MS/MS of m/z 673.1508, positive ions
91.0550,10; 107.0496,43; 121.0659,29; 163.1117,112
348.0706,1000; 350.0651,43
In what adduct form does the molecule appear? [2M+Na]+. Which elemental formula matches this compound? C15H19NO3S2. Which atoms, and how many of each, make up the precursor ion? C30H38N2NaO6S4+. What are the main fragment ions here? 348.0706 C15H19NNaO3S2+, 163.1117 C11H15O+, 107.0496 C7H7O+. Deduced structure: c1ccc(CNS(=O)(=O)c2ccsc2)c(OCC(C)C)c1. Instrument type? Bruker timsTOF Pro 2. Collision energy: 60 eV. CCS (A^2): 244.7.
